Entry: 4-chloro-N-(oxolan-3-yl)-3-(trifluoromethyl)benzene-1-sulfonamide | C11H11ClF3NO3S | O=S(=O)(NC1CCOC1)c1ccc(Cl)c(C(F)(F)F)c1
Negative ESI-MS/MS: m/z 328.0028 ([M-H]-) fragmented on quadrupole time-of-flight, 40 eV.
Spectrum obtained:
178.988 (100), 208.015 (40), 242.950 (24), 328.004 (17), 172.039 (17), 217.999 (15), 194.984 (15), 257.961 (14), 193.998 (13), 150.023 (11), 200.033 (11), 236.009 (7), 264.040 (5), 64.971 (5), 206.982 (4), 84.046 (3)
Collision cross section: 163.2
